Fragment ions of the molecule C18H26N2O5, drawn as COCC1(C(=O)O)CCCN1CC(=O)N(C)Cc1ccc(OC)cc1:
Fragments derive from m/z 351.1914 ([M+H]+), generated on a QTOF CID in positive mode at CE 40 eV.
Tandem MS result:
[172.0976] 0.11 (C8H14NO3+)
[144.1024] 0.04 (C7H14NO2+)
[126.0916] 0.05 (C7H12NO+)
[121.0652] 1.00 (C8H9O+)
[114.0916] 0.18 (C6H12NO+)
[96.0808] 0.05 (C6H10N+)
[91.0541] 0.03 (C7H7+)
[77.0384] 0.03 (C6H5+)
Collision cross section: 180.8
